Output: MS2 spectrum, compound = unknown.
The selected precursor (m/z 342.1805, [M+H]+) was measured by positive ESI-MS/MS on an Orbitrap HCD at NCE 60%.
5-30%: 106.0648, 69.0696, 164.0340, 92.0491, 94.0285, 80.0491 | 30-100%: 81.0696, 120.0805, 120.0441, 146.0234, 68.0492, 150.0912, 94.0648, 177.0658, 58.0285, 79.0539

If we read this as [M+H]+, the neutral should be 342.1805 - 1.0073 = 341.1732 Da.
With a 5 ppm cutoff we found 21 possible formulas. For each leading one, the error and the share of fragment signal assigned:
C14H24ClN7O +0.4 ppm, 98%
C13H24N7O2P +0.9 ppm, 98%
C19H23N3O3 -2.1 ppm, 100%
C12H20FN9O2 +2.4 ppm, 98%
C12H23N9OS -4.1 ppm, 90%
Looks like C19H23N3O3 is the answer: fragments fit, -2.1 ppm, RDBE 10.
Subformula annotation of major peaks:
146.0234 C8H4NO2+, loss of C11H20N2O
120.0805 C8H10N+, loss of C11H14N2O3
120.0441 C7H6NO+, loss of C12H18N2O2
81.0696 C6H9+, loss of C13H15N3O3
68.0492 C4H6N+, loss of C15H18N2O3
Likely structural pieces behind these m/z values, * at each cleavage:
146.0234 *C(=O)Nc1cccc(C(*)=O)c1
68.0492 *n1cccc1
Taken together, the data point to CNC(=O)c1cccc(NC(=O)CC2(n3cccc3)CCOCC2)c1 (C19H23N3O3).
